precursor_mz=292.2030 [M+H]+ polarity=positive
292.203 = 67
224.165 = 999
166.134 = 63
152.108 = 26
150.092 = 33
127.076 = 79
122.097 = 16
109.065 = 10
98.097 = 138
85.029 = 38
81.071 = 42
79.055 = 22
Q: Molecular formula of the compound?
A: C16H25N3O2
Q: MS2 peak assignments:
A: 224.165 C13H22NO2+, 166.134 C9H16N3+, 150.092 C9H12NO+, 127.076 C7H11O2+, 98.097 C6H12N+, 85.029 C4H5O2+, 81.071 C6H9+
Q: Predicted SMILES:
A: O=C(CCC1CCCO1)N1CCCCC1Cn1cccn1
Q: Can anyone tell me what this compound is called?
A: 3-(oxolan-2-yl)-1-{2-[(1H-pyrazol-1-yl)methyl]piperidin-1-yl}propan-1-one
Q: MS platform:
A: Bruker timsTOF Pro 2
Q: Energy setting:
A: stepped 20/40/60 eV
Q: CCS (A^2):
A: 165.8
